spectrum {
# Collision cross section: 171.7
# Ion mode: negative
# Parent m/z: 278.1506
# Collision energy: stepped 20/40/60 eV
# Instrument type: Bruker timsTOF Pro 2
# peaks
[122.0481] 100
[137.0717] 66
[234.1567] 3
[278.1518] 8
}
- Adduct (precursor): [M-H]-
- Monoisotopic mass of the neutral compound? 279.1583
- Write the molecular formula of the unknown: C14H21N3O3
- Annotate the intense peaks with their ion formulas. 137.0717 C7H9N2O-; 122.0481 C6H6N2O-
- Determine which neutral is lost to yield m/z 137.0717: C7H11NO2
- Annotation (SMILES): COc1ncc(C)cc1NC(=O)NC1(C)CCOCC1
